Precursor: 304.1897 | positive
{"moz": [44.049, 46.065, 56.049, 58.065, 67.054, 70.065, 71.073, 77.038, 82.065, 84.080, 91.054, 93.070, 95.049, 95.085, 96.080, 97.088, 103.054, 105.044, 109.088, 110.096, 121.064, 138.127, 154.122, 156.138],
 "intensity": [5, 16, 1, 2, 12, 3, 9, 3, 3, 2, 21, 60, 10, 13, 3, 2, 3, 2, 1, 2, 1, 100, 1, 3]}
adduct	[M]+
formula	C18H26NO3+
class	Alkaloids and derivatives / Tropane alkaloids
name	Methylatropine
smiles	C[N+]1(C)C2CCC1CC(OC(=O)C(CO)c1ccccc1)C2
instrument	Orbitrap ID-X
collision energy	NCE 60
